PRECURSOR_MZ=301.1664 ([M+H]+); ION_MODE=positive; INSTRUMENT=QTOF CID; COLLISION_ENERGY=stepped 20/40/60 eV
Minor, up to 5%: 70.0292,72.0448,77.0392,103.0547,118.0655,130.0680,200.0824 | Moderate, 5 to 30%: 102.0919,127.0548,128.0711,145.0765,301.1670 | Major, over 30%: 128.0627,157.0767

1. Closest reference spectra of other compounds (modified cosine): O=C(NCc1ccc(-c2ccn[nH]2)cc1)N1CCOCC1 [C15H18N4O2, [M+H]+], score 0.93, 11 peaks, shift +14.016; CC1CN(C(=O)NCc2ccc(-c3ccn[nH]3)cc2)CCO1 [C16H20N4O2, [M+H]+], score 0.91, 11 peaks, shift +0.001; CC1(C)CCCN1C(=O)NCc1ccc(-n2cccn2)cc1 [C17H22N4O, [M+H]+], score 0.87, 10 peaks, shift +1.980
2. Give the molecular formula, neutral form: C16H20N4O2
3. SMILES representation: CC1COCCN1C(=O)NCc1ccc(-c2ccn[nH]2)cc1
